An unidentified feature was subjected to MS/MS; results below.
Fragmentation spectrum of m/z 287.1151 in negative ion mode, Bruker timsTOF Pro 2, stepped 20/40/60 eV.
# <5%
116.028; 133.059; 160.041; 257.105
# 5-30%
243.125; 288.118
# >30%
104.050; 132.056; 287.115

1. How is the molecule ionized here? [M-H]-
2. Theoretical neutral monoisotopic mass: 288.1222
3. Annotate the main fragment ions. 243.125 C13H15N4O-; 132.056 C7H6N3-; 104.050 C7H6N-
4. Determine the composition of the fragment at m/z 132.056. C7H6N3-
5. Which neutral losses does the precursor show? CO2 (carbon dioxide) to 243.125
6. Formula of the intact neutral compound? C14H16N4O3
7. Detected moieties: carboxylic acid; amide; pyrrolidine; pyrazole; pyrimidine
8. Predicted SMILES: c1ccn2nc(C)c(C(=O)N3CCC(C)(C(=O)O)C3)c2n1
9. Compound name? 3-methyl-1-{2-methylpyrazolo[1,5-a]pyrimidine-3-carbonyl}pyrrolidine-3-carboxylic acid
